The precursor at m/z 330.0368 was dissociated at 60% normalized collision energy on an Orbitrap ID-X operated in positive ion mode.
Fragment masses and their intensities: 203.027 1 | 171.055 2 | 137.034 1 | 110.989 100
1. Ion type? [M+H]+
2. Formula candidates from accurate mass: C15H11N3O2S2 (+0.8 ppm), C9H16ClF4NOS2 (-0.8 ppm), C12H12NO8P (-1.6 ppm), C8H12ClF4NO6 (+1.8 ppm), C7H15F3NO6PS (-4.4 ppm); 50 CHNOPSFCl formulas within 5 ppm
3. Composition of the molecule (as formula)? C15H11N3O2S2
4. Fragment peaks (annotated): 110.989 C5H3OS+
5. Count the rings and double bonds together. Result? 12
6. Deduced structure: N(C(=O)c1cccs1)c1cccc(NC(=O)c2cccs2)n1
